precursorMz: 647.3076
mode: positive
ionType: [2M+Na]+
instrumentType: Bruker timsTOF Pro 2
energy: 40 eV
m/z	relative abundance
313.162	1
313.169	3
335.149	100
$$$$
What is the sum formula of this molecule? C17H20N4O2
